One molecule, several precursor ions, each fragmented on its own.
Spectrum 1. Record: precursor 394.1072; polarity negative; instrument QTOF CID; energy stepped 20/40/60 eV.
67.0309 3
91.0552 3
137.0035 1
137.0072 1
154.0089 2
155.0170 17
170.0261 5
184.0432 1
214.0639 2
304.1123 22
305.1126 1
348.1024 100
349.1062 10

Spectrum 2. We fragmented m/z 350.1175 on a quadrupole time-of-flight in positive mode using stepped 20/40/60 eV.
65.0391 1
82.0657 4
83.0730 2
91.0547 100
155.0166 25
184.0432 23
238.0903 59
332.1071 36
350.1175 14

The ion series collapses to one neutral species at 349.1090 from 394.1072 as [M+HCOO]-; 349.1102 from 350.1175 as [M+H]+.
Formula	C16H19N3O4S
Fragments	from the [M+HCOO]- precursor, 348.1024 C16H18N3O4S-, 304.1123 C15H18N3O2S-, 155.0170 C7H7O2S-
Smiles	Cc1ccccc1S(=O)(=O)N1CCCC(n2cc(C(=O)O)cn2)C1
